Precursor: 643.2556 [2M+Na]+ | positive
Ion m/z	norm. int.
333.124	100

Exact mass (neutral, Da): 310.1329
Based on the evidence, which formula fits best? C15H19FN2O4
Report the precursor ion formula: C30H38F2N4NaO8+
Instrument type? Bruker timsTOF Pro 2
Collision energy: 40 eV
CCS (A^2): 253.9
